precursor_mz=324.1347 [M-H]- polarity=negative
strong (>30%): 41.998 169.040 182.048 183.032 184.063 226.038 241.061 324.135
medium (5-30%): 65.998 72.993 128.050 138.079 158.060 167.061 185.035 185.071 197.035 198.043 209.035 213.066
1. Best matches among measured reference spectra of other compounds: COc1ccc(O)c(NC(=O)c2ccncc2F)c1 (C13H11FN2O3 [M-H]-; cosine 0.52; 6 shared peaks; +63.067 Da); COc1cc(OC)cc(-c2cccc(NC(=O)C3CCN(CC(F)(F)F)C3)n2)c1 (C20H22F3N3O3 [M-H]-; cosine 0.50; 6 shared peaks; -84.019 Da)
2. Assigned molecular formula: C18H19N3O3
3. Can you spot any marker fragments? 41.998 = cyanate
4. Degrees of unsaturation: 11
5. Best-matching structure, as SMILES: COc1ccc2nccc(C(=O)Nc3cc(C(C)(C)C)no3)c2c1
6. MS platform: Orbitrap ID-X
7. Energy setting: 45% (normalized)
